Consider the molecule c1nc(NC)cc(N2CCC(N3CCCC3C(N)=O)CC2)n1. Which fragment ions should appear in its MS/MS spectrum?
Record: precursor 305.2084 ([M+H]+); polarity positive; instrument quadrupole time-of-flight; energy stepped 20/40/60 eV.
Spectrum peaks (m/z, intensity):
large (above 30% of base peak): 137.0826 [C6H9N4+], 191.1293 [C10H15N4+], 305.2085 [C15H25N6O+]. medium (5-30%): 81.0450 [C4H5N2+], 109.0635 [C7H9O+], 110.0711 [C5H8N3+], 110.0967 [C7H12N+], 163.0983 [C8H11N4+]. small (below 5%): 135.0676 [C6H7N4+], 149.0823 [C7H9N4+], 150.0896 [C9H12NO+], 177.1143 [C9H13N4+].
CCS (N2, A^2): 173.4
